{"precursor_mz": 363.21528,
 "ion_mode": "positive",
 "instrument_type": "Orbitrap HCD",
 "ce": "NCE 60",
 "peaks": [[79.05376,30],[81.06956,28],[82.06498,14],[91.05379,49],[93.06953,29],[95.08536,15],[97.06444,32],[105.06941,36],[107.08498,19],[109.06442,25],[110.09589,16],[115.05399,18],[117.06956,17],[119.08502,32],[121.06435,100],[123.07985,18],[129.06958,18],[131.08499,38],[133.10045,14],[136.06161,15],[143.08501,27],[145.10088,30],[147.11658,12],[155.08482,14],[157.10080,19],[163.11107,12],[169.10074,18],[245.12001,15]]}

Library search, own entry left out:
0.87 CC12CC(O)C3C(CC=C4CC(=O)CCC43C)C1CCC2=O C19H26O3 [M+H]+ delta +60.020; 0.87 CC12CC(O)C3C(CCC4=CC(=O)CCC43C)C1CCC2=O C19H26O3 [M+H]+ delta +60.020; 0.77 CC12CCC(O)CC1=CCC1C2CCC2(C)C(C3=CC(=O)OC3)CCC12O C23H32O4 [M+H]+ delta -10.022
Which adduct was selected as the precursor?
[M+H]+
Which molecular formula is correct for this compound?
C21H30O5
What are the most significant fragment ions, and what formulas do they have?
131.08499 C10H11+, 121.06435 C8H9O+, 91.05379 C7H7+
Loss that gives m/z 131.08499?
C11H20O5
Q: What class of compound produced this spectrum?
Hydroxysteroids
SMILES:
CC12CCC(=O)C=C1CCC1C2C(O)CC2(C)C1CCC2(O)C(=O)CO
Known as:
hydrocortisone
Most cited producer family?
Hominidae
